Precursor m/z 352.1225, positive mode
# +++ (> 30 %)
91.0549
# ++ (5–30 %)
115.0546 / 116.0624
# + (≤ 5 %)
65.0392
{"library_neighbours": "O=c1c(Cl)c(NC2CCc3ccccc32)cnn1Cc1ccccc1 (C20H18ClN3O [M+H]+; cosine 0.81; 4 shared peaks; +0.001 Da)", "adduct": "[M+H]+", "formula": "C20H18ClN3O", "fragments": "116.0624 C9H8+, 115.0546 C9H7+, 91.0549 C7H7+", "smiles": "c1ccccc1Cn1nccc1NC(=O)C1(c2cccc(Cl)c2)CC1", "instrument": "Bruker timsTOF Pro 2", "collision_energy": "60 eV", "ccs": "185.7"}
